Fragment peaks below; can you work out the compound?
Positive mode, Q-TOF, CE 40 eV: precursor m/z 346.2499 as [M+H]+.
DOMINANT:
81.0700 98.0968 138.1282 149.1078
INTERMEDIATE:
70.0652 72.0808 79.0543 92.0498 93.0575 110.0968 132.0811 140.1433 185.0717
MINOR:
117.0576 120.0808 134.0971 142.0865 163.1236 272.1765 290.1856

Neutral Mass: 345.2416
Precursor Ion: C20H32N3O2+
Fragments: 149.1078 C9H13N2+; 138.1282 C9H16N+; 110.0968 C7H12N+; 98.0968 C6H12N+; 81.0700 C6H9+
Formula: C20H31N3O2
Rdbe: 7
Groups: tertiary amine; carbamate; pyridine
Smiles: CC(C)(C)OC(=O)NC1CCC(CN(Cc2ccccn2)C2CC2)C1
